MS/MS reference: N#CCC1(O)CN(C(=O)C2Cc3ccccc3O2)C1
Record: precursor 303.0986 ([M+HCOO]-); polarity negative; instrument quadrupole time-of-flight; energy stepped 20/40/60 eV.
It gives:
216.0662 | 100
257.0932 | 62
188.0710 | 45
111.0565 | 24
230.0806 | 19
150.0427 | 18
119.0493 | 16
117.0332 | 14
145.0286 | 11
151.0502 | 11
258.1012 | 6
239.0830 | 5
131.0495 | 4
133.0646 | 4
147.0440 | 4
93.0341 | 3
174.0560 | 3
159.0434 | 3
173.0462 | 3
Collision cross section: 171.3
